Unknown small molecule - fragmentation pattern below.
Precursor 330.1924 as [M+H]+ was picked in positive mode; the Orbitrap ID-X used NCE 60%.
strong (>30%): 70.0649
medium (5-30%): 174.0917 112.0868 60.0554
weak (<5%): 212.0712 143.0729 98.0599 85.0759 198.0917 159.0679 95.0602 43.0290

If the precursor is [M+H]+, then M = 330.1924 - 1.0073 = 329.1851 Da.
Note: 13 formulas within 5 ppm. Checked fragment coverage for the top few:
C17H23N5O2 -0.2 ppm, 100%
C12H24ClN9 +2.4 ppm, 95%
C14H24FN5O3 -3.6 ppm, 93%
m/z 212.0712: C13H10NO2+ (C17H23N5O2); unassigned (C12H24ClN9).
Of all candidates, C17H23N5O2 explains the product ions best (-0.2 ppm, RDBE 9).
The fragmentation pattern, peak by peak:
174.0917 C11H12NO+, loss of C6H12N4O
112.0868 C5H10N3+, loss of C12H14N2O2
70.0649 C4H8N+, loss of C13H16N4O2
60.0554 CH6N3+, loss of C16H18N2O2
Which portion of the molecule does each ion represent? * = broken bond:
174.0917 *Nc1cc(OC)c2ccccc2c1
70.0649 *CCCC(*)N
60.0554 *N=C(N)N
Pretty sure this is H-Arg-4MbetaNA, C17H23N5O2, SMILES COc1cc(NC(=O)C(N)CCCN=C(N)N)cc2ccccc12.
